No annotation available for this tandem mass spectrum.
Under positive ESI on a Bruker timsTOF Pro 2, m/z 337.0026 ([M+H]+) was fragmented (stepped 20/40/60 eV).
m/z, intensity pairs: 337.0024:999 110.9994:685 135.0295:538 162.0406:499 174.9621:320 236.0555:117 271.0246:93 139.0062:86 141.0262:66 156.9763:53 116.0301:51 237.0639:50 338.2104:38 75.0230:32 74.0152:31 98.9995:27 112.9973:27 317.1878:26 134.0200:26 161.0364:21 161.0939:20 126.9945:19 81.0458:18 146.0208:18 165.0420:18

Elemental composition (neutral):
C12H8ClF3N2O2S
Degrees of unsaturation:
8
Molecular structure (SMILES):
O=S(=O)(Nc1cc(C(F)(F)F)ccn1)c1ccccc1Cl
